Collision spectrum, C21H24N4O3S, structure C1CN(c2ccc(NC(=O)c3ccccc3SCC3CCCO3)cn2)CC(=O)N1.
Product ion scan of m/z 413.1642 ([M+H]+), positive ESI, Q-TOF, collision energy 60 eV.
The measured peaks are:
intense, >30%: 137.0061 [C7H5OS+]. moderate, 5-30%: 271.0758	270.0688 [C14H12N3OS+]	162.0667 [C8H8N3O+]	136.0873 [C7H10N3+]	135.0797	134.0717 [C7H8N3+]	109.0112 [C6H5S+].
Collision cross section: 205.4
